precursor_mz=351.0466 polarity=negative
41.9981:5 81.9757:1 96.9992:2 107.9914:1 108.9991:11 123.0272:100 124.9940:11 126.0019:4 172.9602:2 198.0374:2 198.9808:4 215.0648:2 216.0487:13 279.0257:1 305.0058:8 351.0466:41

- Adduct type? [M-H]-
- Neutral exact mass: 352.0551
- Formula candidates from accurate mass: C16H9FN6OS (-1.1 ppm), C13H7F3N6O3 (+2.0 ppm), C15H16N2O4S2 (-3.6 ppm); 69 CHNOPSFCl formulas within 5 ppm
- Formula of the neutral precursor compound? C15H16N2O4S2
- Note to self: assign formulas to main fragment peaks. 305.0058 C13H9N2O3S2-; 198.9808 C6H3N2O4S-; 126.0019 C5H4NOS-; 124.9940 C5H3NOS-; 123.0272 C7H7S-; 108.9991 C5H3NS-; 41.9981 CNO-
- Anyone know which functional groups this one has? sulfonamide; carbamate; benzene ring; pyridine
- Best-matching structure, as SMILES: CCOC(=O)NS(=O)(=O)c1cnccc1Sc1cccc(C)c1
- MS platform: Orbitrap ID-X, MSn scans merged into one pseudo-MS2
- Collision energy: stepped or merged NCE 20/40/45/60
